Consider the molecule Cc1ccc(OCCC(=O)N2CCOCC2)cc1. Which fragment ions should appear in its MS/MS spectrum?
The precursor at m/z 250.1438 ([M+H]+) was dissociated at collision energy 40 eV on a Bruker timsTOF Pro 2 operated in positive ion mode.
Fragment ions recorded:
strong (>30%): 88.0770 [C4H10NO+] 91.0553 [C7H7+] 114.0556 [C5H8NO2+] 142.0870 [C7H12NO2+]
medium (5-30%): 70.0303 [C3H4NO+] 93.0712 [C7H9+] 114.0919 [C6H12NO+] 121.0655 [C8H9O+]
CCS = 160.5
